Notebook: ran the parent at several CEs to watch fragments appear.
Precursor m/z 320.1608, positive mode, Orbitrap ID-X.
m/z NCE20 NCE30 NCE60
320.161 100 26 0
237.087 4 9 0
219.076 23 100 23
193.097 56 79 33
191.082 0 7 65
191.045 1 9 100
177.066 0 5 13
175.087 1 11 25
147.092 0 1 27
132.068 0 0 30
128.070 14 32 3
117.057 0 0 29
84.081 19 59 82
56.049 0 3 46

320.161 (C16H22N3O4+) rules the low-energy spectrum, and 191.045 (C9H7N2O3+) rules the high-energy one.
{"adduct": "[M+H]+", "fragments": "219.076 C11H11N2O3+; 193.097 C10H13N2O2+; 191.082 C10H11N2O2+; 191.045 C9H7N2O3+; 177.066 C9H9N2O2+; 175.087 C10H11N2O+; 147.092 C9H11N2+; 132.068 C8H8N2+", "formula": "C16H21N3O4", "smiles": "COC(=O)c1cnc2c(c1)CCCN2C(=O)N1CCCC(O)C1"}
